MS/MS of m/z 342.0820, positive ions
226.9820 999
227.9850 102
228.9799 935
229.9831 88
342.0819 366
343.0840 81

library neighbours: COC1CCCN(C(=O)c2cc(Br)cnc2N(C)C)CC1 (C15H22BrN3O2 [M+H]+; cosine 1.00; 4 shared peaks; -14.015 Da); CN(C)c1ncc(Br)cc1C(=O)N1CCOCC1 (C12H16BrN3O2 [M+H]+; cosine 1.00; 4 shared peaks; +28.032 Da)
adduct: [M+H]+
neutral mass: 341.0739
formula: C14H20BrN3O2
rdbe: 6
smiles: CC1CN(C(=O)c2cc(Br)cnc2N(C)C)CCCO1
name: 5-bromo-N,N-dimethyl-3-(2-methyl-1,4-oxazepane-4-carbonyl)pyridin-2-amine
instrument: Bruker timsTOF Pro 2
collision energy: 20 eV
ccs: 170.2
